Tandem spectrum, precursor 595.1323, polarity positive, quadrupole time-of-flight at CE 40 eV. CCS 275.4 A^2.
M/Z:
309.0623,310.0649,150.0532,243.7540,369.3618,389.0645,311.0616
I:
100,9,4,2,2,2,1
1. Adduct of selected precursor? [2M+Na]+
2. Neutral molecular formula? C12H15ClN2O4
3. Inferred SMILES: Cn1cc(Cl)cc1C(=O)N1CCOCC1CC(=O)O
